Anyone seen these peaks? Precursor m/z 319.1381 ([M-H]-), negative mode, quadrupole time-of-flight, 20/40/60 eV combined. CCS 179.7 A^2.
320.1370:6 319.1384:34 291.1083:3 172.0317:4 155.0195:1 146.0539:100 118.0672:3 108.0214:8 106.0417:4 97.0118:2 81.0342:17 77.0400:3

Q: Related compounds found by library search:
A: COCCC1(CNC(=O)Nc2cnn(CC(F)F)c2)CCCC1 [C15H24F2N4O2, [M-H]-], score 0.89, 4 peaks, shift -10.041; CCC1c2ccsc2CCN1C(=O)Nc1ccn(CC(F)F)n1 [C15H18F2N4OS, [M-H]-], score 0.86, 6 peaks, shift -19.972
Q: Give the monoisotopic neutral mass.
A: 320.1449
Q: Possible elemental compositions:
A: C15H25FO4S (-1.2 ppm), C16H18F2N4O (+1.6 ppm), C10H20F4N4O3 (-5.6 ppm); 37 CHNOPSFCl formulas within 10 ppm
Q: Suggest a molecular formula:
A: C16H18F2N4O
Q: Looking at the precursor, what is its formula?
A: C16H17F2N4O-
Q: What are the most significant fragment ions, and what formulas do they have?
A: 146.0539 C5H6F2N3-, 108.0214 C4H2N3O-, 81.0342 C5H5O-
Q: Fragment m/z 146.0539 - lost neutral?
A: C11H11NO
Q: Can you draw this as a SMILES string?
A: O=C(Nc1cnn(CC(F)F)c1)NC1(c2ccccc2)CCC1
